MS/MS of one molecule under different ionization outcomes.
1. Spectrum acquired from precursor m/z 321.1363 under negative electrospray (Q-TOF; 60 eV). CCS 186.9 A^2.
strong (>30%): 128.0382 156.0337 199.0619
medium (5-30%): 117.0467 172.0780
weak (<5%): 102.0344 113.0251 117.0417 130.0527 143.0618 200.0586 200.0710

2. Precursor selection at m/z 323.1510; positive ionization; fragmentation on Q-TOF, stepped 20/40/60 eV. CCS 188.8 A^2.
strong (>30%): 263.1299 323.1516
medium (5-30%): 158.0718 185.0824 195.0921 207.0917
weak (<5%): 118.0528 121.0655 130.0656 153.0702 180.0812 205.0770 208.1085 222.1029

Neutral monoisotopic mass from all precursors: 322.1436 from 321.1363 as [M-H]-, 322.1437 from 323.1510 as [M+H]+.
Q: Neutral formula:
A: C18H18N4O2
Q: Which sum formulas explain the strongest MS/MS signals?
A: from the [M-H]- precursor, 199.0619 C10H7N4O-; 128.0382 C8H4N2-; 102.0344 C7H4N-
Q: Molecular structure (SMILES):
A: COC(C(=O)Nc1ccc(-c2nc(C)n[nH]2)cc1)c1ccccc1
